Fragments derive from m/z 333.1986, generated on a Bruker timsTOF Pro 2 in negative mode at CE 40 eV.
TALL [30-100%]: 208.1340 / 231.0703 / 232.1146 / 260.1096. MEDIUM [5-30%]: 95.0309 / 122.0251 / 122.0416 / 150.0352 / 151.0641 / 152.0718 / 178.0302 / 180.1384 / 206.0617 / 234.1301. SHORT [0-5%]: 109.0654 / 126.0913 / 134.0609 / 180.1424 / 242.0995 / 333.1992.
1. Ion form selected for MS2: [M-H]-
2. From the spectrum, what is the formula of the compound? C19H27FN2O2
3. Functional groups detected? amide; benzene ring; aryl fluoride
4. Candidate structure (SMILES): CC(C)(C)NC(=O)CC1(C(=O)NCc2ccc(F)cc2)CCCC1
5. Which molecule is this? 1-[(tert-butylcarbamoyl)methyl]-N-[(4-fluorophenyl)methyl]cyclopentane-1-carboxamide
